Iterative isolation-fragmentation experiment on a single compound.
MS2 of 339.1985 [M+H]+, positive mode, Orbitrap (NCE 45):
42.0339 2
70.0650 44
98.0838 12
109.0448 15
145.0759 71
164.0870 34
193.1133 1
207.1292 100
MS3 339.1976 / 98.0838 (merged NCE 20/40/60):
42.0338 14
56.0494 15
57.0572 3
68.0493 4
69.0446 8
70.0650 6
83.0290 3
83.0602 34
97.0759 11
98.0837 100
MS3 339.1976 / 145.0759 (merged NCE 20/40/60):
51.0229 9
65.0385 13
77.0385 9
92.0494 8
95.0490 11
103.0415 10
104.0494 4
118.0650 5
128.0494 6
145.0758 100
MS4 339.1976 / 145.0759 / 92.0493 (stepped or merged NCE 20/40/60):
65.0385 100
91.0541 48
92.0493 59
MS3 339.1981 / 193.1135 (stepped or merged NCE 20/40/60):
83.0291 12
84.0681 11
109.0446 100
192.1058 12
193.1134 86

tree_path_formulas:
C20H24FN4+, minus C15H14FN2 gives C5H10N2+
C20H24FN4+, minus C11H15FN2 gives C9H9N2+, minus C3H3N gives C6H6N+
C20H24FN4+, minus C9H10N2 gives C11H14FN2+
So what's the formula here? C20H23FN4
Elucidated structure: c1cccc2nc(CN3CCN(Cc4cccc(F)c4)CC3)n(C)c12
